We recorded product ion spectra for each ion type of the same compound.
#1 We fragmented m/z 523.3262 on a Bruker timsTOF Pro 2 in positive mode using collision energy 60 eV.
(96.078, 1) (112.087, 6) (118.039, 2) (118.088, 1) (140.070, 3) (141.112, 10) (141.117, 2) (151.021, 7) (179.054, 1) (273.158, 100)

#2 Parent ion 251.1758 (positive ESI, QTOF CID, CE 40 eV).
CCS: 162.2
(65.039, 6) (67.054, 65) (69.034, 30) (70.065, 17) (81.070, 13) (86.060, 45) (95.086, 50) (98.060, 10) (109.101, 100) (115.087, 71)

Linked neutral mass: 250.1685 from 523.3262 as [2M+Na]+; 250.1685 from 251.1758 as [M+H]+
Write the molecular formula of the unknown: C14H22N2O2
Annotated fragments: from the [M+H]+ precursor, 115.087 C5H11N2O+, 109.101 C8H13+, 95.086 C7H11+, 86.060 C4H8NO+, 67.054 C5H7+
SMILES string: CC1(C(N)=O)CN(C(=O)CC2CC3CCC2C3)C1
